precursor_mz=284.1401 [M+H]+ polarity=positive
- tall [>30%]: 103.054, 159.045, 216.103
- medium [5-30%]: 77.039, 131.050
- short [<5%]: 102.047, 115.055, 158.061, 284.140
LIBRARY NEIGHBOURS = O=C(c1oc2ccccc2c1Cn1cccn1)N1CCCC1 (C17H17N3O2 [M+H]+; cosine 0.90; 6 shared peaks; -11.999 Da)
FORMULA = C16H17N3O2
GROUPS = amide; benzene ring; furan; imidazole
SMILES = Cc1c(C(=O)NC(C)Cn2ccnc2)oc2ccccc12
NAME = N-[1-(1H-imidazol-1-yl)propan-2-yl]-3-methyl-1-benzofuran-2-carboxamide
INSTRUMENT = Bruker timsTOF Pro 2
COLLISION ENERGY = stepped 20/40/60 eV
CCS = 171.5
